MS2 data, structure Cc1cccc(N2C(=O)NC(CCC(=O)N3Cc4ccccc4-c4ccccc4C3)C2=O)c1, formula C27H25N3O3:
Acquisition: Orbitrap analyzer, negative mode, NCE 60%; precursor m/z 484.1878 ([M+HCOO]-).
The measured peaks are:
30-100% | 189.066 / 106.066 / 161.071 / 201.066 / 41.998 / 132.045
5-30% | 44.998 / 134.061
